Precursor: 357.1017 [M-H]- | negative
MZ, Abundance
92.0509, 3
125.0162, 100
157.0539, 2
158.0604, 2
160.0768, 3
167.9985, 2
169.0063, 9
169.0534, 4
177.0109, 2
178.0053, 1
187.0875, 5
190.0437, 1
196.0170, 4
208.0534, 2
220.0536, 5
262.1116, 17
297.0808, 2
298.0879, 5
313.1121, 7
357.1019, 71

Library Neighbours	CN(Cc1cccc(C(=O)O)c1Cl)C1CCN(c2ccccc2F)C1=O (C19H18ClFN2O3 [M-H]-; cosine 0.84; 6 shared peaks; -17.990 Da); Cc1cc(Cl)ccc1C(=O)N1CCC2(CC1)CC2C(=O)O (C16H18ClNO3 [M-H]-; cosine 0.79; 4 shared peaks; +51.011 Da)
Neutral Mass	358.1084
Formula	C19H19ClN2O3
Smiles	N(C)(Cc1c(Cl)cccc1C(=O)O)C1CCN(c2ccccc2)C1=O
Name	3-chloro-2-{[methyl(2-oxo-1-phenylpyrrolidin-3-yl)amino]methyl}benzoic acid
Instrument	Bruker timsTOF Pro 2
Collision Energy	stepped 20/40/60 eV
Ccs	184.7
